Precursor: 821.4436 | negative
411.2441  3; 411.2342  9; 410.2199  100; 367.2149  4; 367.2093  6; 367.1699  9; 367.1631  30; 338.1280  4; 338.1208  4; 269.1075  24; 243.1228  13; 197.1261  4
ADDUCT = [2M-H]-
FORMULA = C22H29N5O3
FRAGMENTS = 410.2199 C22H28N5O3-, 367.2149 C21H27N4O2-
RDBE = 11
SMILES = C1(CCC)(CCC)NC(=O)N(CC(=O)Nc2c(C)nn(-c3ccccc3)c2C)C1=O
INSTRUMENT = Bruker timsTOF Pro 2
COLLISION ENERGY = 60 eV
CCS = 288.3
